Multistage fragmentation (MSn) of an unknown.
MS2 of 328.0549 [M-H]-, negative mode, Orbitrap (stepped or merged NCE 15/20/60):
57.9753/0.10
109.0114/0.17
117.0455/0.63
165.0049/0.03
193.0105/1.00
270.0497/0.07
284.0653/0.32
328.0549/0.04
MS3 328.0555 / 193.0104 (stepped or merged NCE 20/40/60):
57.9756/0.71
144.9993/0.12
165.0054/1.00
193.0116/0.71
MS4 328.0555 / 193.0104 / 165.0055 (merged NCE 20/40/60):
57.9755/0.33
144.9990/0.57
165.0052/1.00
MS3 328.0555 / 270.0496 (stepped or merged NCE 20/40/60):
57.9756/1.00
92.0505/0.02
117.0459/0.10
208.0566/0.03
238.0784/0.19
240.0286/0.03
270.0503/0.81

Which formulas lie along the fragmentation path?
C16H11FN3O2S-, minus C2H2O2 gives C14H9FN3S-
formula: C16H12FN3O2S
smiles: OC(=O)CSc1nnc(-c2ccc(F)cc2)n1-c1ccccc1
